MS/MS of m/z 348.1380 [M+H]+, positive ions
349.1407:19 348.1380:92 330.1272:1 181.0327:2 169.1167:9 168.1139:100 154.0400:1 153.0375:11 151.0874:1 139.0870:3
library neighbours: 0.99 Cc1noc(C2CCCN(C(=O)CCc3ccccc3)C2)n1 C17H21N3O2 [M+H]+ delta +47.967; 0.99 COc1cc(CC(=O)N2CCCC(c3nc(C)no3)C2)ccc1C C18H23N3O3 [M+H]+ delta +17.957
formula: C17H21N3O3S
fragments: 168.1139 C8H14N3O+; 153.0375 C8H9OS+; 139.0870 C7H11N2O+
groups: amide, methoxy, thioether, benzene ring, piperidine
smiles: COc1cccc(SCC(=O)N2CCCC(c3nc(C)no3)C2)c1
instrument: Bruker timsTOF Pro 2
collision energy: 20 eV
ccs: 172.4
